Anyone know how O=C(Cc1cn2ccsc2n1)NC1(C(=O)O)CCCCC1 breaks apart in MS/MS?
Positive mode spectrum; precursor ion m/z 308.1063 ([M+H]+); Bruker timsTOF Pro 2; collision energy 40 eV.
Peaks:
# INTENSE
137.017 [C6H5N2S+]
# MODERATE
98.097 [C6H12N+] 111.002 165.013 [C7H5N2OS+]
# FAINT
81.070 [C6H9+] 164.029 [C7H6N3S+] 244.091 [C13H14N3S+] 262.101 [C13H16N3OS+]
